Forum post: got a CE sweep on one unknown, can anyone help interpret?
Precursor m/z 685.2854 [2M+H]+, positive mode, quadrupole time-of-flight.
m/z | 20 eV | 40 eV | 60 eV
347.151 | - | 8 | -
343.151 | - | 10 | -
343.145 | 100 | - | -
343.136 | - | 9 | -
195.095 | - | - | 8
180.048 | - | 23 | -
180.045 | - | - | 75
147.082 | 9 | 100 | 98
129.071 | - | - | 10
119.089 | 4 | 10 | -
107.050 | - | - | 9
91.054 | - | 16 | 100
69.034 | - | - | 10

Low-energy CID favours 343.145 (C19H20FN2O3+), whereas high-energy CID favours 91.054 (C7H7+).
- Identify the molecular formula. C19H19FN2O3
- Any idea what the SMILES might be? C=CCOc1ccccc1CNC(=O)c1ccc(F)c(NC(C)=O)c1
